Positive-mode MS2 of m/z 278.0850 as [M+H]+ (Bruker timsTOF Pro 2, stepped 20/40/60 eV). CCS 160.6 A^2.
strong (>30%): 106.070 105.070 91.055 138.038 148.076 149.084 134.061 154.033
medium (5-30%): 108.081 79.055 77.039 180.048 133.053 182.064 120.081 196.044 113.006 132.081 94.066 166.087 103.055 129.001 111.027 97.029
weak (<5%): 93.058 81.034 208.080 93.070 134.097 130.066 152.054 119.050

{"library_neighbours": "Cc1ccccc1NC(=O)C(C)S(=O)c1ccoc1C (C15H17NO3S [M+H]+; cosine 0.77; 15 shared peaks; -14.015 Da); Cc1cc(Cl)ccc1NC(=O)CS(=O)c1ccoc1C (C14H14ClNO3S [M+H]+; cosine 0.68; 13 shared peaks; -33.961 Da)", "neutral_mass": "277.0773", "formula": "C14H15NO3S", "fragments": "154.033 C7H8NOS+; 149.084 C9H11NO+; 148.076 C9H10NO+; 138.038 C7H8NS+; 134.061 C8H8NO+; 108.081 C7H10N+; 91.055 C7H7+; 79.055 C6H7+", "rdbe": "8", "smiles": "Cc1ccc(NC(=O)CS(=O)c2ccoc2C)cc1"}
